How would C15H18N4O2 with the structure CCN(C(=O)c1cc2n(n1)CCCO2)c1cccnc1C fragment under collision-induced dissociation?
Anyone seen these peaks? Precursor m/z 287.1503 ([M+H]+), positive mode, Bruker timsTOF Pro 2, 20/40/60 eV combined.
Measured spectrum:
# abundant (>30%)
150.067 / 151.052 / 178.098 / 287.151
# less abundant (5-30%)
95.025 / 122.036 / 269.141
# low abundance (<5%)
68.014 / 213.101
